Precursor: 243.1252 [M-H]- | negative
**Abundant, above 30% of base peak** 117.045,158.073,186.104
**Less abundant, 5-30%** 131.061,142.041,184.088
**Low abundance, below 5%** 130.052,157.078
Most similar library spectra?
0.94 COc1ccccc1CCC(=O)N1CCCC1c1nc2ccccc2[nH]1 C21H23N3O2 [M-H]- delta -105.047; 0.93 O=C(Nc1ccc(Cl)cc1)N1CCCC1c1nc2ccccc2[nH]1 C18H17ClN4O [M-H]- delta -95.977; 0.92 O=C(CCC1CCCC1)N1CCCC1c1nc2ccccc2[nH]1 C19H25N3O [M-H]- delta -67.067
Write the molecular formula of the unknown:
C13H16N4O
Identify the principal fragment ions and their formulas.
186.104 C11H12N3-, 158.073 C9H8N3-, 142.041 C8H4N3-, 131.061 C8H7N2-, 117.045 C7H5N2-
Which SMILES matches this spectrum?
C(=O)(NC)N1CCCC1c1nc2ccccc2[nH]1
Identity:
2-(1H-1,3-benzodiazol-2-yl)-N-methylpyrrolidine-1-carboxamide
Instrument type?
Bruker timsTOF Pro 2
Which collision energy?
40 eV
CCS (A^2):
157.3
